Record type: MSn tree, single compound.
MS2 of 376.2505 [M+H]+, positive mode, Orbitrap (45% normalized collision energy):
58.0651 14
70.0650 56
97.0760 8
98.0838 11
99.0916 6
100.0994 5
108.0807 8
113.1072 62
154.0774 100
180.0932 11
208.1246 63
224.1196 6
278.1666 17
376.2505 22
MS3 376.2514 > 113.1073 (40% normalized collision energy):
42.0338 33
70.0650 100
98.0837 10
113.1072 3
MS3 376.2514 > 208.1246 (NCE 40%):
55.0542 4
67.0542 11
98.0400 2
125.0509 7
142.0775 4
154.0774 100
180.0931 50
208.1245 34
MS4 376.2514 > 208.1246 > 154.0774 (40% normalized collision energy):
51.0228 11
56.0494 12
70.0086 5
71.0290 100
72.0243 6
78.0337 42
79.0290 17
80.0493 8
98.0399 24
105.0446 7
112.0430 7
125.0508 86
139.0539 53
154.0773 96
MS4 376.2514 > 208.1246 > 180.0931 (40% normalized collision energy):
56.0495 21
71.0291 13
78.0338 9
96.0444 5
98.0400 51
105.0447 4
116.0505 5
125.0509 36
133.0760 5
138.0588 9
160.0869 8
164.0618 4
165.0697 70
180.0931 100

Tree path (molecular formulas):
C20H31FN5O+ -(C14H18FN3O)-> C6H13N2+
C20H31FN5O+ -(C9H16N2O)-> C11H15FN3+ -(C4H6)-> C7H9FN3+
C20H31FN5O+ -(C9H16N2O)-> C11H15FN3+ -(C2H4)-> C9H11FN3+
{"formula": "C20H30FN5O", "smiles": "CCc1ncnc(N2CCC(OCC#CCN3CCN(C)CC3)CC2)c1F"}
